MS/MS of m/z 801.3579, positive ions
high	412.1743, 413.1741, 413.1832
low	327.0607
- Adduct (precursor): [2M+Na]+
- Formula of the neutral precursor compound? C22H23N5O2
- How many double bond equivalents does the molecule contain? 14
- MS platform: Bruker timsTOF Pro 2
- Which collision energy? 20 eV
- CCS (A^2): 273.3
